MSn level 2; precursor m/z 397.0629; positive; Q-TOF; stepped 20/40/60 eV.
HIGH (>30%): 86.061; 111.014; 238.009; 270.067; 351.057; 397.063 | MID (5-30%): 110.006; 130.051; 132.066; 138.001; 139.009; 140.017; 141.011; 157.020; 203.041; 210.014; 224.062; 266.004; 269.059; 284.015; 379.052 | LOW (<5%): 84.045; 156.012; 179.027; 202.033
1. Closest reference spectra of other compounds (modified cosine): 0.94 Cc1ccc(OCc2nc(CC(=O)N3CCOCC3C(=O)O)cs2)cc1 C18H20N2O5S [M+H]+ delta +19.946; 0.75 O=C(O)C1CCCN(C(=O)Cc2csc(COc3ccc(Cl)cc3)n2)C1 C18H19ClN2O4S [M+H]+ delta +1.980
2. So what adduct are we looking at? [M+H]+
3. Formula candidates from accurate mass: C22H14ClFO4 (-2.1 ppm), C17H17ClN2O5S (+2.4 ppm), C23H9F5O (-4.4 ppm), C17H18Cl2N4OS (-5.6 ppm), C12H10F5N6O2P (+8.4 ppm); 228 CHNOPSFCl formulas within 10 ppm
4. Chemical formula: C17H17ClN2O5S
5. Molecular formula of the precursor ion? C17H18ClN2O5S+
6. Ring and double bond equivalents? 10
7. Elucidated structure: O=C(O)C1COCCN1C(=O)Cc1csc(COc2ccc(Cl)cc2)n1
